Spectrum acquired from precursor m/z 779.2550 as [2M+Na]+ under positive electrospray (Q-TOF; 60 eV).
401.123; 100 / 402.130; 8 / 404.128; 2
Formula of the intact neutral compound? C18H20F2N4OS. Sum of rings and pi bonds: 10.
